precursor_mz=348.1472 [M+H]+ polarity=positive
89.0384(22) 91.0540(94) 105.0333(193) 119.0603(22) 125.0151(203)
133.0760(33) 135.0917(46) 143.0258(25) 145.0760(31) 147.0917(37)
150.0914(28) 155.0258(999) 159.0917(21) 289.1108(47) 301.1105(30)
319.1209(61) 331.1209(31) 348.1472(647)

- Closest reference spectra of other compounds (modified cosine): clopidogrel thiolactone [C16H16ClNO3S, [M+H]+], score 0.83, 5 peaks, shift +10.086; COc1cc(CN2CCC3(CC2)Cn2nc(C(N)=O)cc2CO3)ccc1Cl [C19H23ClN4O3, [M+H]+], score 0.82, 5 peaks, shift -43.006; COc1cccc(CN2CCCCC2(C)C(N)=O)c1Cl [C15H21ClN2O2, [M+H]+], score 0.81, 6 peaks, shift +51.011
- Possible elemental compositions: C18H22ClN3O2 (-0.4 ppm), C9H24ClFN7O2P (-0.7 ppm), C13H23Cl2N7 (+2.1 ppm), C16H26FNO2S2 (+3.0 ppm); 29 CHNOPSFCl formulas within 5 ppm
- Provide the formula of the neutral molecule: C18H22ClN3O2
- Give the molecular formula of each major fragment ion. 319.1209 C17H20ClN2O2+, 155.0258 C8H8ClO+, 125.0151 C7H6Cl+, 105.0333 C7H5O+, 91.0540 C7H7+
- Which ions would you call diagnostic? 125.0151 = chlorobenzyl, 91.0540 = benzyl/tropylium
- Which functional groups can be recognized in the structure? methoxy; secondary amine; benzene ring; imidazole; aryl chloride
- Annotated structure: COc1cccc(Cn2cnc3c2CCNC32CCOCC2)c1Cl
- MS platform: Orbitrap ID-X
- Collision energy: NCE 20/45/60 merged
